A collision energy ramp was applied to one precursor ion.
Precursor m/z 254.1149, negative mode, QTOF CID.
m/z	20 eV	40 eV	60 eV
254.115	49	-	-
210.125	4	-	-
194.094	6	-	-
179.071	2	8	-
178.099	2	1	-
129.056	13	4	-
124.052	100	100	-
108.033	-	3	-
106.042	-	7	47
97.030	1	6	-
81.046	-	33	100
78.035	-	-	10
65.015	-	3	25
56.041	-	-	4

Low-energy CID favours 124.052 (C5H6N3O-), whereas high-energy CID favours 81.046 (C4H5N2-).
1. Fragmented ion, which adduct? [M-H]-
2. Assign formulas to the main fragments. 129.056 C6H9O3-, 124.052 C5H6N3O-, 106.042 C5H4N3-, 81.046 C4H5N2-, 78.035 C5H4N-, 65.015 C3HN2-
3. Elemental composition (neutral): C11H17N3O4
4. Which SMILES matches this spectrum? Cc1cc(C(=O)NC(C)(COC)CC(=O)O)n[nH]1
